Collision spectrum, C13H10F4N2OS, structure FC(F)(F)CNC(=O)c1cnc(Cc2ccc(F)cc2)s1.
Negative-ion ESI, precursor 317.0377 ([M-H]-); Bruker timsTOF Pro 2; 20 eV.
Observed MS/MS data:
mz,intensity
103.995,32
124.002,40
192.029,100
317.038,38
